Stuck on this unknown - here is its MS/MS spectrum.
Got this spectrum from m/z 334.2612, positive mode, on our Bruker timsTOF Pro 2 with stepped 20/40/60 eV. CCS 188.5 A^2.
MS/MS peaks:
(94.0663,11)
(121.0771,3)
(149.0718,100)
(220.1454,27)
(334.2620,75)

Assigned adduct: [M+H]+. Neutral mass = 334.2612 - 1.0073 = 333.2539 Da.
There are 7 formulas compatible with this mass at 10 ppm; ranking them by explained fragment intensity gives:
C18H31N5O +3.2 ppm, 100%
C15H32FN5O2 -0.2 ppm, 7%
C18H39NS2 +4.6 ppm, 0%
C17H35NO5 +7.2 ppm, 0%
On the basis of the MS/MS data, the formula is C18H31N5O (+3.2 ppm; 6 rings and double bonds).
Consistent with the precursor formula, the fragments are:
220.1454 C12H18N3O+, loss of C6H14N2
149.0718 C8H9N2O+, loss of C10H23N3
94.0663 C6H8N+, loss of C12H24N4O
Annotation: CCN1CCN(CC(C)CNC(=O)c2ccc(N(C)C)nc2)CC1, C18H31N5O
